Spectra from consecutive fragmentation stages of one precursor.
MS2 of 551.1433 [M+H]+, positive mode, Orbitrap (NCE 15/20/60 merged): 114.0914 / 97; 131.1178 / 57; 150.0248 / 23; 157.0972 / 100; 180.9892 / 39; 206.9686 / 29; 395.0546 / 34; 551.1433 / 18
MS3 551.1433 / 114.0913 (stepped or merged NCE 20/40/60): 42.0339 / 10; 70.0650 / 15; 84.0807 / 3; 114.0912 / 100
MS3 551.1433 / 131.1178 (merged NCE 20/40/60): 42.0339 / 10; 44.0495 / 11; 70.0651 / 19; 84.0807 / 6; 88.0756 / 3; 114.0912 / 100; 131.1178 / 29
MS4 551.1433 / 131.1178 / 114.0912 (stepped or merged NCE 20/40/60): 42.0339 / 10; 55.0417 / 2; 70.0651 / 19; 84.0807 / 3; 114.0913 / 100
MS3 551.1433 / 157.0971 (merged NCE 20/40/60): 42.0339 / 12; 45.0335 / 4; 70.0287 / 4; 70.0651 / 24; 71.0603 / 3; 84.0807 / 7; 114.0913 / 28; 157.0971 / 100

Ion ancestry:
C25H24FN8O2S2+, minus C19H12FN7OS2 gives C6H12NO+
C25H24FN8O2S2+, minus C19H9FN6OS2 gives C6H15N2O+, minus H3N gives C6H12NO+
C25H24FN8O2S2+, minus C18H11FN6S2 gives C7H13N2O2+
Formula	C25H23FN8O2S2
Class	Organoheterocyclic compounds > Diazines > Pyridazines and derivatives
Smiles	O=C(NCCN1CCOCC1)Nc1nc2ccc(Sc3nnc4ccc(-c5ccc(F)cc5)nn34)cc2s1
